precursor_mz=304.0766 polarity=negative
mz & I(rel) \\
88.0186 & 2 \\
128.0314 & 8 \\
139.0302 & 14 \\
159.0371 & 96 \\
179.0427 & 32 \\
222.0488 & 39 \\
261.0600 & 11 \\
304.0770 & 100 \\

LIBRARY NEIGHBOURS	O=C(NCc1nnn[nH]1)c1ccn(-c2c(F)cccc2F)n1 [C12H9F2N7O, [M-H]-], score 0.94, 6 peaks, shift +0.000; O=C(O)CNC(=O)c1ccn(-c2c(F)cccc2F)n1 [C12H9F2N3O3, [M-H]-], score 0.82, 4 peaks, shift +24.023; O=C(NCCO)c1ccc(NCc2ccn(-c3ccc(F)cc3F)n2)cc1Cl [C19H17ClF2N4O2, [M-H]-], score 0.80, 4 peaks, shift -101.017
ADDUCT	[M-H]-
CANDIDATE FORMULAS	C12H9F2N7O (+0.7 ppm), C9H10F3N7O2 (-3.1 ppm), C10H19F3NO2PS (+4.1 ppm); 53 CHNOPSFCl formulas within 10 ppm
FORMULA	C12H9F2N7O
GROUPS	amide; benzene ring; pyrazole; aryl fluoride
SMILES	c1cn(-c2ccc(F)cc2F)nc1C(=O)NCc1nnn[nH]1
INSTRUMENT	Bruker timsTOF Pro 2
COLLISION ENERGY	20/40/60 eV combined
CCS	175.1
